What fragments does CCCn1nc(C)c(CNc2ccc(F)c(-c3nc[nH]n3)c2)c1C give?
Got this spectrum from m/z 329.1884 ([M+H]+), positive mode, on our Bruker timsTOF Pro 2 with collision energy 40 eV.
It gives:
[96.081, 22]  [97.077, 31](C5H9N2+)  [109.076, 100](C6H9N2+)  [123.092, 24](C7H11N2+)  [139.123, 31](C8H15N2+)
[151.123, 94](C9H15N2+)  [179.073, 21](C8H8FN4+)  [191.073, 48](C9H8FN4+)
